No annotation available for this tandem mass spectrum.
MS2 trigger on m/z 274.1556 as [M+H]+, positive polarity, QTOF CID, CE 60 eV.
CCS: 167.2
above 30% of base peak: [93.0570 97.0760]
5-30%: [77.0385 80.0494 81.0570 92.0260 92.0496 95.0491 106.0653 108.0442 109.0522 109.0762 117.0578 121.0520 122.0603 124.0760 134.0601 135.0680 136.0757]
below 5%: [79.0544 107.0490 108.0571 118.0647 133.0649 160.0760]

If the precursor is [M+H]+, then M = 274.1556 - 1.0073 = 273.1483 Da.
Entry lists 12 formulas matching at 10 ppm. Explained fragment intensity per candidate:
C12H20FN3O3 -2.0 ppm, 93%
C15H19N3O2 +2.2 ppm, 100%
C13H24NO3P -3.9 ppm, 63%
C10H20ClN7 +5.3 ppm, 83%
C8H16FN9O +7.8 ppm, 100%
Candidate C15H19N3O2 preferred (+2.2 ppm, RDBE 8); candidates such as C8H16FN9O achieve the same coverage only with more heteroatom kinds.
Can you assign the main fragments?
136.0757 C8H10NO+, loss of C7H10N2O
124.0760 C7H10NO+, loss of C8H10N2O
122.0603 C7H8NO+, loss of C8H12N2O
109.0522 C6H7NO+, loss of C9H13N2O
97.0760 C5H9N2+, loss of C10H11NO2
95.0491 C6H7O+, loss of C9H13N3O
93.0570 C6H7N+, loss of C9H13N2O2
92.0496 C6H6N+, loss of C9H14N2O2
77.0385 C6H5+, loss of C9H15N3O2; phenyl
Each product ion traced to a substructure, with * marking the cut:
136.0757 *CC(=O)Nc1ccc(*)cc1
124.0760 *Nc1ccc(OC)cc1
122.0603 *Nc1ccc(OC)cc1
109.0522 *Nc1ccc(O*)cc1
Name: 3-(3,5-dimethyl-1H-pyrazol-1-yl)-N-(4-methoxyphenyl)propanamide; Formula: C15H19N3O2; SMILES: COc1ccc(NC(=O)CCn2nc(C)cc2C)cc1
